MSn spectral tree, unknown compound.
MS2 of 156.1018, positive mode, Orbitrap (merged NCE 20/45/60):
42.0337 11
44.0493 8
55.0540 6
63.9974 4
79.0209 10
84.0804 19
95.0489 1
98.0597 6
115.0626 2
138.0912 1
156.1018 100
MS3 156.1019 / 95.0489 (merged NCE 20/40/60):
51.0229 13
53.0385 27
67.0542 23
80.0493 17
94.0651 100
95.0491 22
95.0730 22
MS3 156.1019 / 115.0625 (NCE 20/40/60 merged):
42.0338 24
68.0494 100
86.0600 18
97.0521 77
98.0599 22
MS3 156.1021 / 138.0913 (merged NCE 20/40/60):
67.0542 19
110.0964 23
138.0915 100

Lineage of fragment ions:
C8H14NO2+, minus C2H7NO gives C6H7O+
C8H14NO2+, minus C3H5 gives C5H9NO2+
C8H14NO2+, minus H2O gives C8H12NO+
Which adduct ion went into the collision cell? [M+H]+. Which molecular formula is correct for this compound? C8H13NO2. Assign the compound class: Morpholines. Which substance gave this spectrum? Scopine. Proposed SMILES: CN1C2CC(O)CC1C1OC12. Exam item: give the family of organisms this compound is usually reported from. Solanaceae.
